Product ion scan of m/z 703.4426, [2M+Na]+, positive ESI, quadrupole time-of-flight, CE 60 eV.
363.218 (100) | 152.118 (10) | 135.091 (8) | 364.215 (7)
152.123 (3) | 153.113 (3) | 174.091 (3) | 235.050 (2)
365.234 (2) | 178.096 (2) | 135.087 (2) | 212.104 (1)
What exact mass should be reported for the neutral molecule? 340.2263. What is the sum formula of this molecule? C20H28N4O. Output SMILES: Cc1ccc(C(C)(C)CNC(=O)N2CCC(c3cnn(C)c3)C2)cc1. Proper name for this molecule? 3-(1-methyl-1H-pyrazol-4-yl)-N-[2-methyl-2-(4-methylphenyl)propyl]pyrrolidine-1-carboxamide.
